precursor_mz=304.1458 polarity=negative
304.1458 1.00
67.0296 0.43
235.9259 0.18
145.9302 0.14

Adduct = [M-H]-
Formula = C19H19N3O
Precursor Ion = C19H18N3O-
Fragments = 67.0296 C3H3N2-
Smiles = O=C(NCCCn1ccnc1)c1ccc(-c2ccccc2)cc1
Name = N-[3-(1H-imidazol-1-yl)propyl][1,1'-biphenyl]-4-carboxamide
Instrument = Orbitrap ID-X
Collision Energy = NCE 20%
